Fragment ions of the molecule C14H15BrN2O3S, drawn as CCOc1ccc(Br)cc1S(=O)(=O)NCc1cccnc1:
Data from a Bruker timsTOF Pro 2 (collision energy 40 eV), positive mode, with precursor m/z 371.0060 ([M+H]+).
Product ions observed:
mz,intensity
79.042,19
80.049,11
92.049,87
107.061,100
109.076,35
120.057,4
218.914,6
CCS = 179.6
